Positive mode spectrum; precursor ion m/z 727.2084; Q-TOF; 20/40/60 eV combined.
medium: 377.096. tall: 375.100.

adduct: [2M+Na]+
neutral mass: 352.1102
formula: C16H18ClFN4O2
precursor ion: C32H36Cl2F2N8NaO4+
